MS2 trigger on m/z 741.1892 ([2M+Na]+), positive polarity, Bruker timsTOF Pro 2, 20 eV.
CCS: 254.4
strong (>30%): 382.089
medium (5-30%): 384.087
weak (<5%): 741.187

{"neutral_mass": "359.0991", "formula": "C19H18FNO3S"}
